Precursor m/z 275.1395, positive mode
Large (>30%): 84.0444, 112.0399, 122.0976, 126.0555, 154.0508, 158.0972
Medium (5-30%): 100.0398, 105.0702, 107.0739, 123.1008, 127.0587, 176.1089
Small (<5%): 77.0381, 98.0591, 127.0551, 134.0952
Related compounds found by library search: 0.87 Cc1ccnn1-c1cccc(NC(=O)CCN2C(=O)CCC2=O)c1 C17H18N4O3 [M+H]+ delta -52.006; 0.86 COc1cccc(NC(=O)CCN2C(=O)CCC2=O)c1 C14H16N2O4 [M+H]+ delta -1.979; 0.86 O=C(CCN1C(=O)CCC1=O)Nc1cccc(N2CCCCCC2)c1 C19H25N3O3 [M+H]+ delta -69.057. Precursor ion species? [M+H]+. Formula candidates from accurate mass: C10H21F3N2OS (-1.6 ppm), C15H18N2O3 (+1.8 ppm), C15H21ClF2 (+8.2 ppm); 18 CHNOPSFCl formulas within 10 ppm. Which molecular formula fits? C15H18N2O3. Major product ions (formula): 158.0972 C11H12N+, 154.0508 C7H8NO3+, 126.0555 C6H8NO2+, 122.0976 C8H12N+, 112.0399 C5H6NO2+, 105.0702 C8H9+, 100.0398 C4H6NO2+, 84.0444 C4H6NO+. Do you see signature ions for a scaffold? 77.0381 = phenyl. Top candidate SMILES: c1cc(C)c(C)cc1NC(=O)CCN1C(=O)CCC1=O. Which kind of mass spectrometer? Bruker timsTOF Pro 2. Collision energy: 40 eV. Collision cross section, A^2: 168.1.
